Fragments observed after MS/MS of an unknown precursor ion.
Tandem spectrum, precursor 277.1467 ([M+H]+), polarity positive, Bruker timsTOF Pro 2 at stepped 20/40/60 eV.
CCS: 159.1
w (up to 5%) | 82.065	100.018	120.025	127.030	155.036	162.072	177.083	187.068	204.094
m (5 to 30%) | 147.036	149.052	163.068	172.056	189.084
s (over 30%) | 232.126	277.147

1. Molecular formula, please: C14H17FN4O
2. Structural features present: amide, tertiary amine, aniline nitrogen, nitrile, benzene ring, aryl fluoride
3. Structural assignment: N#Cc1c(F)cccc1N1CCCN(CC(N)=O)CC1
4. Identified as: 2-[4-(2-cyano-3-fluorophenyl)-1,4-diazepan-1-yl]acetamide
